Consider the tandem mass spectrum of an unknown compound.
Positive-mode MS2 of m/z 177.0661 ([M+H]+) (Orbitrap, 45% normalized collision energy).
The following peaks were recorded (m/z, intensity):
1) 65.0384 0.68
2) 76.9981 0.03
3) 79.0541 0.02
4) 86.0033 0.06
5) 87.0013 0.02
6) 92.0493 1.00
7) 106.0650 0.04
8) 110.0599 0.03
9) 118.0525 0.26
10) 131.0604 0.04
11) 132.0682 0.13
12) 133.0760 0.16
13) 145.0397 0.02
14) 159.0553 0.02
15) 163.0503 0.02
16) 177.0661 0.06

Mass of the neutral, [M+H]+ basis: 177.0661 - 1.0073 = 176.0588 Da
One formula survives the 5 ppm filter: C9H8N2O2, +1.4 ppm off, RDBE 7.
Product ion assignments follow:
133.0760 C8H9N2+, loss of carbon dioxide (CO2)
132.0682 C8H8N2+, loss of CHO2
131.0604 C8H7N2+, loss of formic acid (or H2O + CO) (CH2O2)
118.0525 C7H6N2+, loss of C2H3O2
Substructures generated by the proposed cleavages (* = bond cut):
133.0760 *c1c2ccccc2nn1C
132.0682 *c1c2ccccc2nn1C
131.0604 *c1c2ccccc2nn1C
118.0525 *c1c2ccccc2nn1*
Best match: Cn1nc2ccccc2c1C(=O)O [C9H8N2O2]
